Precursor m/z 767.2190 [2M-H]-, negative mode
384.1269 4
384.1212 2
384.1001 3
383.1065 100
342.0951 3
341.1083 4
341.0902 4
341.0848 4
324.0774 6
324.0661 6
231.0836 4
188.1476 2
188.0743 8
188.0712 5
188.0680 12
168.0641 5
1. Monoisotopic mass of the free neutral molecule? 384.1119
2. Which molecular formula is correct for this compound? C18H19F3N2O2S
3. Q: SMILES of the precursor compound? CC(=O)NC(CC(=O)Nc1cccc(CCC(F)(F)F)c1)c1cccs1
4. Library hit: 3-acetamido-3-(thiophen-2-yl)-N-[3-(3,3,3-trifluoropropyl)phenyl]propanamide
5. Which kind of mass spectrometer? Bruker timsTOF Pro 2
6. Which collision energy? stepped 20/40/60 eV
7. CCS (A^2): 265.6
